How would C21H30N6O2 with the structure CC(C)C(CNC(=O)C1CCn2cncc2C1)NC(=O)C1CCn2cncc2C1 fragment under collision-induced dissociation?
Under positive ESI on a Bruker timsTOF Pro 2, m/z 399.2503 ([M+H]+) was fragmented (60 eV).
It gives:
- abundant: 121.076 [C7H9N2+] / 149.071 [C8H9N2O+]
- less abundant: 234.160 [C13H20N3O+] / 94.065 [C6H8N+] / 166.097 [C8H12N3O+] / 104.050 [C7H6N+] / 148.087 [C8H10N3+] / 251.187 [C13H23N4O+] / 81.044 [C4H5N2+] / 77.038 / 167.083 [C8H11N2O2+] / 178.099 [C9H12N3O+]
- low abundance: 399.251 [C21H31N6O2+] / 106.053 [C6H6N2+] / 123.090
